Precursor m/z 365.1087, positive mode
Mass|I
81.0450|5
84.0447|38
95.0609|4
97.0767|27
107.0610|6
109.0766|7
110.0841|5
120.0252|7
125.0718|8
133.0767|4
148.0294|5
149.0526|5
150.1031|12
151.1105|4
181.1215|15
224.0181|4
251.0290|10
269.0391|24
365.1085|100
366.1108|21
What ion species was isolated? [M+H]+
Calculate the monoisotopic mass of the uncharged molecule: 364.1005
What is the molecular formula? C16H17FN4O3S
Determine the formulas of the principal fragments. 269.0391 C11H10FN2O3S+, 97.0767 C5H9N2+, 84.0447 C4H6NO+
List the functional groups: nitrile; sulfonamide; benzene ring; pyrazole; aryl fluoride
Molecular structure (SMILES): CCn1cc(C2OCCC2NS(=O)(=O)c2cccc(F)c2C#N)cn1
MS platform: Bruker timsTOF Pro 2
CE: stepped 20/40/60 eV
CCS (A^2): 177.5
